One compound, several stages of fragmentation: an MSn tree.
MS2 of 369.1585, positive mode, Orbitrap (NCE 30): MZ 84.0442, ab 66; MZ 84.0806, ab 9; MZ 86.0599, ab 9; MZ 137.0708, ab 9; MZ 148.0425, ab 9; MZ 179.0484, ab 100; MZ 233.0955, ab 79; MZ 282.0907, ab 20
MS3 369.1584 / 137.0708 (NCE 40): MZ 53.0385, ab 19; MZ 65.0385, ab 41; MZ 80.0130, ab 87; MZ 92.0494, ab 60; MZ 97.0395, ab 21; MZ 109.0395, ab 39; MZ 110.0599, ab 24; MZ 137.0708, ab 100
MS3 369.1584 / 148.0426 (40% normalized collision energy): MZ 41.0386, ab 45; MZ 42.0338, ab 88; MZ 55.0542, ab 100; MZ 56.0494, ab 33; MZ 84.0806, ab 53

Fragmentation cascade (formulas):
C16H25N4O4S+, minus C9H16N2O3S gives C7H9N2O+
C16H25N4O4S+, minus C11H15N3O2 gives C5H10NO2S+
Adduct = [M+H]+
Formula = C16H24N4O4S
Smiles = O=S(=O)(N1CCOCC1)N1CCC(COc2ccc(C3CC3)nn2)C1
Name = 4-[(3-{[(6-cyclopropylpyridazin-3-yl)oxy]methyl}pyrrolidin-1-yl)sulfonyl]morpholine
